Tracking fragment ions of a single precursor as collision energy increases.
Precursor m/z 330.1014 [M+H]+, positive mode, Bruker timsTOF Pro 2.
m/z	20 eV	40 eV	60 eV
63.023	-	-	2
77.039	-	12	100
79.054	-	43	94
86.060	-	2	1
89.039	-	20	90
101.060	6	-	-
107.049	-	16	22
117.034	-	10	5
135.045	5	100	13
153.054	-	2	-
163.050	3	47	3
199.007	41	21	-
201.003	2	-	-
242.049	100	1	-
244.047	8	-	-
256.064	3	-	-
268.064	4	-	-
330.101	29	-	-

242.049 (C10H12NO4S+) rules the low-energy spectrum, and 77.039 (C6H5+) rules the high-energy one.
Formula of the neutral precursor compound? C14H19NO6S
What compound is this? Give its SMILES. S(=O)(=O)(c1ccc(CC(=O)O)cc1)N(C)CC1COCCO1
